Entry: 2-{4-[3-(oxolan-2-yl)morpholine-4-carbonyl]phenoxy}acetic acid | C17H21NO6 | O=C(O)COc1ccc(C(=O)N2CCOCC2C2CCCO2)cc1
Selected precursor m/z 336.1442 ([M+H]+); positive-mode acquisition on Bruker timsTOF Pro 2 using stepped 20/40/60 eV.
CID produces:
93.034[7];
121.029[46];
179.035[100];
336.145[14]
Ion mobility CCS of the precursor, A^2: 179.4
